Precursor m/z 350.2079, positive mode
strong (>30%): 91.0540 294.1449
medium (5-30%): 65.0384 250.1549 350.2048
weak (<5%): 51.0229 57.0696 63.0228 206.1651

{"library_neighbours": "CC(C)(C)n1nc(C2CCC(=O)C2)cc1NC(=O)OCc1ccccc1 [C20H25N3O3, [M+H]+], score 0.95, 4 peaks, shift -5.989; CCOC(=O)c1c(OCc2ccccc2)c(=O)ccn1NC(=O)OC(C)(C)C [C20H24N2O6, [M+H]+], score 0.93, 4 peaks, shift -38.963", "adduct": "[M+H]+", "formula": "C18H27N3O4", "fragments": "294.1449 C14H20N3O4+; 91.0540 C7H7+; 65.0384 C5H5+", "rdbe": "7", "groups": "primary amine, carbamate, benzene ring, piperidine", "smiles": "CC(C)(C)OC(=O)N1CCC(NC(=O)OCc2ccccc2)C(N)C1", "instrument": "Orbitrap ID-X, MSn scans merged into one pseudo-MS2", "collision_energy": "NCE 15/20/40/60 merged"}
